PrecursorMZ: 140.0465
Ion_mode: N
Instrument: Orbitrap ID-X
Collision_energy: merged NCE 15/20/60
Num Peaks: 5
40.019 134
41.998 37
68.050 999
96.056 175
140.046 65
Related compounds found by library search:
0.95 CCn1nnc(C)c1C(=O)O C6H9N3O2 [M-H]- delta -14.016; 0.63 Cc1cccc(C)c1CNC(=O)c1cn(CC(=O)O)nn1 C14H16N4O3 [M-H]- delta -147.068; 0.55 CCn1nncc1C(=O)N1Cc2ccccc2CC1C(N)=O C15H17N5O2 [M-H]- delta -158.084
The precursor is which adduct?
[M-H]-
Candidate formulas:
C5H7N3O2 (-0.4 ppm)
Formula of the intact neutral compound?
C5H7N3O2
Key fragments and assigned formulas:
96.056 C4H6N3-
Substructures:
carboxylic acid
Structure, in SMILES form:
n1(CC)nncc1C(=O)O
Compound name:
1-ETHYL-1H-1,2,3-TRIAZOLE-5-CARBOXYLIC ACID
